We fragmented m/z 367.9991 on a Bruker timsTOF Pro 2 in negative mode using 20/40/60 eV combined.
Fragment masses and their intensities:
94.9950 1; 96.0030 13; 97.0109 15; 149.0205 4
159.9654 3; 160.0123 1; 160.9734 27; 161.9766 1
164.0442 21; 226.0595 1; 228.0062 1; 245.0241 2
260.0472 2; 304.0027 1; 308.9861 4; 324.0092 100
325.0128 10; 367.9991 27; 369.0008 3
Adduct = [M-H]-
Formula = C11H10F3N3O4S2
Name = 5-methyl-4-{[1-methyl-3-(trifluoromethyl)-1H-pyrazol-4-yl]sulfamoyl}thiophene-2-carboxylic acid
Smiles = Cc1sc(C(=O)O)cc1S(=O)(=O)Nc1cn(C)nc1C(F)(F)F
